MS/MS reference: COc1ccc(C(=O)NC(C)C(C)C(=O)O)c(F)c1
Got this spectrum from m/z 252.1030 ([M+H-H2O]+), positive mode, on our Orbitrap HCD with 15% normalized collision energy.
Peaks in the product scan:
153.035 / 100, 196.077 / 41, 252.103 / 27, 83.049 / 18, 176.049 / 3, 55.054 / 3
